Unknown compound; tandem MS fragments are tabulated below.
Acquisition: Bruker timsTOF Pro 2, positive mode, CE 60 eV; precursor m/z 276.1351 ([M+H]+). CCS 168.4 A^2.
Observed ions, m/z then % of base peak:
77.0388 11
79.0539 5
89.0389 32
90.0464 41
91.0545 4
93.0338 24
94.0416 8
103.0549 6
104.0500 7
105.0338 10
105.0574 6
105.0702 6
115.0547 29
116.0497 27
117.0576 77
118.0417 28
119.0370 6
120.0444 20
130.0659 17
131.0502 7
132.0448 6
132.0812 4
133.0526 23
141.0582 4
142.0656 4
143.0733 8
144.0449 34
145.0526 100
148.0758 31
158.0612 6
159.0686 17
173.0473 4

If [M+H]+ is correct, the neutral compound is 276.1351 - 1.0073 = 275.1278 Da.
17 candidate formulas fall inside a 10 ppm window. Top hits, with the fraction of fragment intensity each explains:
C14H17N3O3 +3.0 ppm, 100%
C12H19F2N3S +3.8 ppm, 32%
C12H14FN7 -6.0 ppm, 47%
C8H18N7O2P +6.8 ppm, 95%
C14H17F4N -6.9 ppm, 32%
Record: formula C14H17N3O3; mass accuracy +3.0 ppm; RDBE 8; chosen by fragment support.
Peak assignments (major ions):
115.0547 C9H7+, loss of C5H11N3O3
93.0338 C6H5O+, loss of C8H13N3O2
90.0464 C7H6+, loss of C7H12N3O3
89.0389 C7H5+, loss of C7H13N3O3
77.0388 C6H5+, loss of C8H13N3O3; phenyl
Formula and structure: C14H17N3O3; O(c1ccc(-n2nnc(C(=O)O)c2CC)cc1)C(C)C
